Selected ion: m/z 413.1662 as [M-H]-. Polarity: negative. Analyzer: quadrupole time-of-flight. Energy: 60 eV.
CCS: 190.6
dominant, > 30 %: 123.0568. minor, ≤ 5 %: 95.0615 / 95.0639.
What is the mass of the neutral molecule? 414.1726. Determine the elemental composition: C21H26N4O3S. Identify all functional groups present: amide; thioether; benzene ring; piperidine. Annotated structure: CSc1ccccc1C(=O)N1CCCC(CNC(=O)c2c(C)c(C)n[nH]c2=O)C1.
